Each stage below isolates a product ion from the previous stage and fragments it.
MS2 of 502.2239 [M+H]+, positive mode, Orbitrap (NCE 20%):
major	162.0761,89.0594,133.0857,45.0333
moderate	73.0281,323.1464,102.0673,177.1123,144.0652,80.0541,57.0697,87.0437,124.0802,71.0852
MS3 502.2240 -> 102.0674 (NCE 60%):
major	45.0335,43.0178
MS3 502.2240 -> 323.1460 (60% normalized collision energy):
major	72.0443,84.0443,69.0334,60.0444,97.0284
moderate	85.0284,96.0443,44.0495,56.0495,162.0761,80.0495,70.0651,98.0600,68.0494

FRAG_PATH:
C18H36N3O13+ -(C13H26N3O11)-> C5H10O2+
C18H36N3O13+ -(C6H13NO5)-> C12H23N2O8+
What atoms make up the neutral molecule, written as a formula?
C18H35N3O13
Name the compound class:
Carbohydrates and carbohydrate conjugates
Identify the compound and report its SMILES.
NC1C(OC2C(CO)OC(O)C(N)C2O)OC(CO)C(OC2OC(CO)C(O)C(O)C2N)C1O
Assigned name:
D-Glucosaminide
